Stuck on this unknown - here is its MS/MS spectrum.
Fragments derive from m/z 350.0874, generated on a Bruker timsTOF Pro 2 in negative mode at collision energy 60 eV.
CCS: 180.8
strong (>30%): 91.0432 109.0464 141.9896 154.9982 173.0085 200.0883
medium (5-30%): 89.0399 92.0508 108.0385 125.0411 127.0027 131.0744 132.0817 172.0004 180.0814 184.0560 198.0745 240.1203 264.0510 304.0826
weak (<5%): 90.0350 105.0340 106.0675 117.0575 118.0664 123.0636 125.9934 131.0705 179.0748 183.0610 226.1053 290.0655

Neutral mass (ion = [M-H]-): 350.0874 + 1.0073 = 351.0947 Da.
Elemental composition C17H18FNO4S (+1.8 ppm, RDBE 9), picked from 94 formulas within 10 ppm.
Fragment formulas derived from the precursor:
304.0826 C16H15FNO2S-, loss of formic acid (or H2O + CO) (CH2O2)
173.0085 C7H6FO2S-, loss of C10H11NO2
154.9982 C7H4FOS-, loss of C10H13NO3
141.9896 C6H3FOS-, loss of C11H14NO3
127.0027 C6H4FS-, loss of C11H13NO4
109.0464 C7H6F-, loss of C10H11NO4S
92.0508 C6H6N-, loss of C11H11FO4S
91.0432 C6H5N-, loss of C11H12FO4S
89.0399 C7H5-, loss of C10H12FNO4S
ID: Cc1c(F)cccc1S(=O)(=O)Nc1ccc(C(C)(C)C(=O)O)cc1  FORMULA: C17H18FNO4S
